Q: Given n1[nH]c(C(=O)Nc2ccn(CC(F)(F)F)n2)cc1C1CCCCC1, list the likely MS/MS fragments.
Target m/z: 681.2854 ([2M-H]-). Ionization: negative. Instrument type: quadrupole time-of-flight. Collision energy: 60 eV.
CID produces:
Major (30-100%): 340.139 [C15H17F3N5O-]. Moderate (5-30%): 149.108 [C9H13N2-], 320.133 [C15H16F2N5O-]. Minor (0-5%): 170.017 [C6H2F2N3O-].
CCS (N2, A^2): 266.9
